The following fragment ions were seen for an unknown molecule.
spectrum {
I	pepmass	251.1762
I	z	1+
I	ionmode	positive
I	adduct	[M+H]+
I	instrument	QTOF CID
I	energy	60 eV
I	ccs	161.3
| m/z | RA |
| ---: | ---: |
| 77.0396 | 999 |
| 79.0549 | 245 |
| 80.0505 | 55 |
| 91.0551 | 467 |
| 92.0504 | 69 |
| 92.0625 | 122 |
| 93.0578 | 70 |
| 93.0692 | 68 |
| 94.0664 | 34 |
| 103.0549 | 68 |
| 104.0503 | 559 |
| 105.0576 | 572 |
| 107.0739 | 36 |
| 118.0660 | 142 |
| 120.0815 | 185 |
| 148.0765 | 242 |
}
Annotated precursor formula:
C14H23N2O2+
Label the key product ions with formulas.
105.0576 C7H7N+; 104.0503 C7H6N+; 77.0396 C6H5+
Which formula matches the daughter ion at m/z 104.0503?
C7H6N+
Neutral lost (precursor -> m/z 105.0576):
C7H16NO2
Formula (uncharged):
C14H22N2O2
Functional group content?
amide; alcohol; aniline nitrogen; benzene ring
Inferred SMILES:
CC(C)C(CO)NC(=O)c1ccc(N(C)C)cc1
